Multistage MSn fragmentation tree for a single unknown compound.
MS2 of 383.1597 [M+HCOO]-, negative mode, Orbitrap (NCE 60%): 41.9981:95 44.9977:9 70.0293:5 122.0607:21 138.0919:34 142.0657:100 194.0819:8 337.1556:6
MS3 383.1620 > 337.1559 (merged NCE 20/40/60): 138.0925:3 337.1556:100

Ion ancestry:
C21H23N2O5- -(CH2O2)-> C20H21N2O3-
{"formula": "C20H22N2O3", "smiles": "O=C(O)C12CCC(C(=O)NCCc3cnc4ccccc4c3)(CC1)C2"}
